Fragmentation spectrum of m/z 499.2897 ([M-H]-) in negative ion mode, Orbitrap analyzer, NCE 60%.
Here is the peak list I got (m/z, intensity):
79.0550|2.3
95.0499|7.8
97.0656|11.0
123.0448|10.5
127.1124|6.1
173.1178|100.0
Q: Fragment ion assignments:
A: 173.1178 C9H17O3-; 127.1124 C8H15O-; 123.0448 C7H7O2-; 97.0656 C6H9O-; 95.0499 C6H7O-
Q: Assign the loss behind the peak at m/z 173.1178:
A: C17H26O6
Q: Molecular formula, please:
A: C26H44O9
Q: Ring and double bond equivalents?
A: 5
Q: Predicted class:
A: Fatty Acyls / Fatty acids and conjugates
Q: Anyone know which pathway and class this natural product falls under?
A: Polyketides / Linear polyketides / Open-chain polyketides
Q: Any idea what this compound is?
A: Mupirocin
Q: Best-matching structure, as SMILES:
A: CC(=CC(=O)OCCCCCCCCC(=O)O)CC1OCC(CC2OC2C(C)C(C)O)C(O)C1O
